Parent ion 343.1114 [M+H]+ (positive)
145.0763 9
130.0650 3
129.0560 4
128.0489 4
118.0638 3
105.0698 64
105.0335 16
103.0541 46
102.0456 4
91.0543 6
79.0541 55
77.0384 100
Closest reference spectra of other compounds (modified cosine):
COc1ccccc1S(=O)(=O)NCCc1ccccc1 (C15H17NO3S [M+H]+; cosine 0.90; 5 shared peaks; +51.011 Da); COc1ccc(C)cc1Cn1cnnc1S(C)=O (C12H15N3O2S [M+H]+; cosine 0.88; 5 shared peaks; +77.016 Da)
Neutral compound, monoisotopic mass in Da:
342.1038
Formulas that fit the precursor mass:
C18H18N2O3S (+0.9 ppm), C17H20ClFO4 (+2.1 ppm), C15H16F2N2O5 (+4.1 ppm), C18H15FN2O4 (+7.4 ppm); 87 CHNOPSFCl formulas within 10 ppm
Empirical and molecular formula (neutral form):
C18H18N2O3S
List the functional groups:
sulfonamide; benzene ring
Compound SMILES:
Cc1ccc(S(=O)(=O)Nc2c(C)noc2-c2ccccc2)cc1C
MS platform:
Bruker timsTOF Pro 2
CE:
60 eV
CCS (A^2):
175.4
